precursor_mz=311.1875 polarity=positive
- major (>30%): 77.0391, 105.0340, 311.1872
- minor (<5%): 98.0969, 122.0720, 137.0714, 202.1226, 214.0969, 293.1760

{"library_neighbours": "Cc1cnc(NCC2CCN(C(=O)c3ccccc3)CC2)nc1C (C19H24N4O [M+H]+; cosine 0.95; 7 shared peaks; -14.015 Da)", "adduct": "[M+H]+", "formula": "C18H22N4O", "smiles": "Cc1cnc(NCC2CCN(C(=O)c3ccccc3)CC2)nc1", "instrument": "Bruker timsTOF Pro 2", "collision_energy": "20/40/60 eV combined", "ccs": "174.1"}
